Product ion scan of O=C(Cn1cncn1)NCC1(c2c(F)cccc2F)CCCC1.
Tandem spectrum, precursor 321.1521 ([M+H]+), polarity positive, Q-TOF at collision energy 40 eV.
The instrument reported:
**tall (30-100%)** 127.036 [C7H5F2+]; 181.083 [C11H11F2+]
**medium (5-30%)** 70.040 [C2H4N3+]; 81.070 [C6H9+]; 98.097 [C6H12N+]; 141.051 [C8H7F2+]; 153.052 [C9H7F2+]; 321.153 [C16H19F2N4O+]
**short (0-5%)** 172.057; 195.099 [C12H13F2+]
